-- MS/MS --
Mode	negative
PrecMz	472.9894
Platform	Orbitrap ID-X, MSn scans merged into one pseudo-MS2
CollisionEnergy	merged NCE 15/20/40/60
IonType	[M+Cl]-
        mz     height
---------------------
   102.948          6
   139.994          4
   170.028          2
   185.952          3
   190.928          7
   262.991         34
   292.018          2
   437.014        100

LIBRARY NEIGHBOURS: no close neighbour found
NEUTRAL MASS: 438.0208
CANDIDATE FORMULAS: C25H10O6S (+0.4 ppm), C14H16Cl2F4N2O3S (+1.2 ppm), C19H16Cl2N2O4S (-1.8 ppm), C10H18Cl2FN6O4PS (-2.0 ppm), C16H9F3N6O2S2 (+4.4 ppm); 188 CHNOPSFCl formulas within 5 ppm
FORMULA: C19H16Cl2N2O4S
SMILES: CN(Cc1ccco1)S(=O)(=O)c1ccc(C(=O)Nc2cc(Cl)ccc2Cl)cc1
